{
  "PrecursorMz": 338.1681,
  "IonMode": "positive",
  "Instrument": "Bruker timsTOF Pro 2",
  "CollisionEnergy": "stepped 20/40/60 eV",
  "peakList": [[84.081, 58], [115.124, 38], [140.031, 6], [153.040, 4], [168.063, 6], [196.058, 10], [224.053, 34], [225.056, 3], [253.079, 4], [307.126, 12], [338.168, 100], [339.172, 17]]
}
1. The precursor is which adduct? [M+H]+
2. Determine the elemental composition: C17H21F2N3O2
3. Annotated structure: CNC1CCCN(C(=O)C2CCN(c3cc(F)cc(F)c3)C2=O)C1
